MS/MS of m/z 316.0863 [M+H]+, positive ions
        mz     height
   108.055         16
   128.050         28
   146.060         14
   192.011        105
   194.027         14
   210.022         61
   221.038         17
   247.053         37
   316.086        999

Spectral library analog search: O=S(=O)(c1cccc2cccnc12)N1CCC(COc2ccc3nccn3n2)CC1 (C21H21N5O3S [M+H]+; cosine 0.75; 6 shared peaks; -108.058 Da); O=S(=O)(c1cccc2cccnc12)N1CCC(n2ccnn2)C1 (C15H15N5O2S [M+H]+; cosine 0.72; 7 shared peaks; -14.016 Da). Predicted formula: C14H13N5O2S. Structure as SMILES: O=S(=O)(c1cccc2cccnc12)N1CC(n2nccn2)C1. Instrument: Orbitrap ID-X. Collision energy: NCE 20%.
